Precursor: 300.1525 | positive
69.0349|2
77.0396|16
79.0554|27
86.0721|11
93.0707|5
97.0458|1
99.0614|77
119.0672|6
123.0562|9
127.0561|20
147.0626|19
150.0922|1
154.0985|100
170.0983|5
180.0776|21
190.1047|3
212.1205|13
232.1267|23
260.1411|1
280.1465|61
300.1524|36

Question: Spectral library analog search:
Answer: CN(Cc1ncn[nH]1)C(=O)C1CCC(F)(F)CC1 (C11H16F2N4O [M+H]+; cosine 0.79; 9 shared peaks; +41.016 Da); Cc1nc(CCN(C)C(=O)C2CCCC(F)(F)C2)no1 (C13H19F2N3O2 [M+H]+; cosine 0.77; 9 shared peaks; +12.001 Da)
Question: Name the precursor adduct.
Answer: [M+H]+
Question: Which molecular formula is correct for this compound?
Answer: C14H19F2N3O2
Question: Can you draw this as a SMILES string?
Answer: CN(Cc1noc(C2CC2)n1)C(=O)C1CCCCC1(F)F
Question: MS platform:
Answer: Bruker timsTOF Pro 2
Question: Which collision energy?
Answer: stepped 20/40/60 eV
Question: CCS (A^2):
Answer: 164.6
